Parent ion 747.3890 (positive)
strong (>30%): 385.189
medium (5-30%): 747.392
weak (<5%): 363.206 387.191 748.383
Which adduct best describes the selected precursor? [2M+Na]+
What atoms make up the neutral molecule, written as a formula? C23H26N2O2
MS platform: Bruker timsTOF Pro 2
Collision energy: 20 eV
CCS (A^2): 277.4
